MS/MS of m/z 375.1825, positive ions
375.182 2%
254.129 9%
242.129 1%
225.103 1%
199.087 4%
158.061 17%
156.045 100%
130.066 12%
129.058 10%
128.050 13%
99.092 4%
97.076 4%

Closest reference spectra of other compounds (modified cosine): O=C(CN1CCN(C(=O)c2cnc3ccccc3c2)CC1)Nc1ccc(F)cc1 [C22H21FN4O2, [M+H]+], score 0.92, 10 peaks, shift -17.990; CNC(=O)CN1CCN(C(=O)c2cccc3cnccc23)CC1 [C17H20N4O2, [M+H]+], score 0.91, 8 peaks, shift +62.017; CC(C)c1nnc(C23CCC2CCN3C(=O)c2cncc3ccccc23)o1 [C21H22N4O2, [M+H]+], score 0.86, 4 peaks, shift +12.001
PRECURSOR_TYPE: [M+H]+
Enter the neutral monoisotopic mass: 374.1743
Elemental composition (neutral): C22H22N4O2
Give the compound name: N-phenyl-2-[4-(quinoline-6-carbonyl)piperazin-1-yl]acetamide
Which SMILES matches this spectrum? O=C(CN1CCN(C(=O)c2ccc3ncccc3c2)CC1)Nc1ccccc1
Instrument: Bruker timsTOF Pro 2
Collision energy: 40 eV
Collision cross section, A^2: 199.7
